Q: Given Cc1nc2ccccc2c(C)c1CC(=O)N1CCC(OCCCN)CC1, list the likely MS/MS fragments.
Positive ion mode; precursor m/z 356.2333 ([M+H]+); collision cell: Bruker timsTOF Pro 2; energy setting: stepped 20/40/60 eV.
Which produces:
	356.233 ... 999 <C21H30N3O2+>
	170.097 ... 577 <C12H12N+>
	198.092 ... 334 <C13H12NO+>
	338.224 ... 133 <C21H28N3O+>
	172.111 ... 25 <C12H14N+>
	84.081 ... 25 <C5H10N+>
	281.165 ... 22 <C18H21N2O+>
	263.155 ... 22 <C18H19N2+>
